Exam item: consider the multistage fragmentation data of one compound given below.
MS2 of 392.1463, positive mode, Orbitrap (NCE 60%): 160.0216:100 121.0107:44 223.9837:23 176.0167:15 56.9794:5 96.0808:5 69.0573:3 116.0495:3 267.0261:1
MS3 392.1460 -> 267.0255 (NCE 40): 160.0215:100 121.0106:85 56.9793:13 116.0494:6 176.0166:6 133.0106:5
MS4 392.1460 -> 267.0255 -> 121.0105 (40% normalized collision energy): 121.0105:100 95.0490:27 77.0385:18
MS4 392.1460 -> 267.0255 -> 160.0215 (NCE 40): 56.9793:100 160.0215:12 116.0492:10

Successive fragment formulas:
C19H26N3O2S2+ -(C8H15N)-> C11H11N2O2S2+ -(C2H5NO2S)-> C9H6NS+
1. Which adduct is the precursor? [M+H]+
2. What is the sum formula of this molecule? C19H25N3O2S2
3. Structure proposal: O=S(=O)(c1cnc(-c2ccccc2)s1)N1CCCC(N2CCCC2)CC1
